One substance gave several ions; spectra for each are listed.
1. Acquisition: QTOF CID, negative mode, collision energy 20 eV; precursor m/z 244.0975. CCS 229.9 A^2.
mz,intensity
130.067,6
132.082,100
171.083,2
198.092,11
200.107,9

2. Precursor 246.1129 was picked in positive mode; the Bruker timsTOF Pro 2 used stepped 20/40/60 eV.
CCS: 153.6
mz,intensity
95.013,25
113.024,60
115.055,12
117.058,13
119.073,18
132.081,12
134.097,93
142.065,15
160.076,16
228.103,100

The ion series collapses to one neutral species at 245.1048 from 244.0975 as [M-H]-; 245.1056 from 246.1129 as [M+H]+.
Determine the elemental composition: C14H15NO3. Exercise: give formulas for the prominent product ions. from the [M-H]- precursor, 200.107 C13H14NO-, 198.092 C13H12NO-, 132.082 C9H10N-, 130.067 C9H8N-. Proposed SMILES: C(=O)(N1CCc2ccc(C)cc21)C1(C(=O)O)CC1. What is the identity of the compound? 1-(6-methyl-2,3-dihydro-1H-indole-1-carbonyl)cyclopropane-1-carboxylic acid.
